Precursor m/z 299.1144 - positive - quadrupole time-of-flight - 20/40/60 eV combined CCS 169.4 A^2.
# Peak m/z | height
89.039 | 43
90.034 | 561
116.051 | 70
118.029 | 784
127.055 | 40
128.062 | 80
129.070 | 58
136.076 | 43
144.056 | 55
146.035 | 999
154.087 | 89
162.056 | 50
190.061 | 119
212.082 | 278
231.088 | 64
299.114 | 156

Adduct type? [M+H]+. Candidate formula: C15H14N4O3. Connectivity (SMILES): O=C(c1ccc2[nH]nnc2c1)N1CCOC(c2ccco2)C1.
